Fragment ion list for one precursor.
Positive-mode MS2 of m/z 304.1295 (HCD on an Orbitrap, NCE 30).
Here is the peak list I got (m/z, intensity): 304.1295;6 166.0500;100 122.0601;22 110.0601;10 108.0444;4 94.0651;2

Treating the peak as [M+H]+ leaves a neutral of 304.1295 - 1.0073 = 303.1222 Da.
Searched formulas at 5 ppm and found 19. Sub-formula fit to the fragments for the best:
C15H17N3O4 +1.0 ppm, 100%
C12H18FN3O5 -2.7 ppm, 100%
C10H18ClN7O2 +3.9 ppm, 100%
C13H22NO5P -4.4 ppm, 100%
C9H18N7O3P +4.5 ppm, 100%
Coverage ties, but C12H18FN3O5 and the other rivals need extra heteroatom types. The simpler C15H17N3O4 is right (+1.0 ppm; RDBE 9).
Breaking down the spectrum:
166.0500 C8H8NO3+, loss of C7H10N2O
122.0601 C7H8NO+, loss of C8H10N2O3
110.0601 C6H8NO+, loss of C9H10N2O3
108.0444 C6H6NO+, loss of C9H12N2O3
Taken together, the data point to 2,6-DIMETHOXY-N-[(2-METHOXYPYRIDIN-3-YL)METHYL]PYRIDINE-3-CARBOXAMIDE (C15H17N3O4; COc1ccc(C(=O)NCc2cccnc2OC)c(OC)n1).
